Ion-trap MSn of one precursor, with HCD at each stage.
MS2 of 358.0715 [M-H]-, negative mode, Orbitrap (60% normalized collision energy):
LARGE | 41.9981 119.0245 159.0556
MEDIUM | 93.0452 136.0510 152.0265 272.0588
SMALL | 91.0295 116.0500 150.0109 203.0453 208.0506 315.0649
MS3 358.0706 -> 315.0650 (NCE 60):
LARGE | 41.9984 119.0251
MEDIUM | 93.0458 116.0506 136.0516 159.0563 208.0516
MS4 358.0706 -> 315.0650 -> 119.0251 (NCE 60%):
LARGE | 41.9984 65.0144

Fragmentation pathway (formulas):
C16H13ClN5O3- -(CHNO)-> C15H12ClN4O2- -(C9H9ClN2O)-> C6H3N2O-
{"formula": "C16H14ClN5O3", "smiles": "NC(=O)c1ccc(NC(=O)c2ccc(Cl)c(N3CCNC3=O)c2)cn1"}
